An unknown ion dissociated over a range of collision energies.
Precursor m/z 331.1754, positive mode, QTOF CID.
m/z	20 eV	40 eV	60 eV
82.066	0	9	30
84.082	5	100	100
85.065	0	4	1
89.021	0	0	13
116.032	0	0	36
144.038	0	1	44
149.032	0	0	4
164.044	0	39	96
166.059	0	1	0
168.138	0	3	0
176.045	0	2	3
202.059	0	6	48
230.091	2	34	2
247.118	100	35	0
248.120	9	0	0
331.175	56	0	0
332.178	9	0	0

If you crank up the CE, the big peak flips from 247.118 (C10H14F3N4+) to 84.082 (C5H10N+).
ADDUCT: [M+H]+
FORMULA: C15H21F3N4O
SMILES: CC(C)CC(=O)N1CCC(Nc2ccc(C(F)(F)F)nn2)CC1
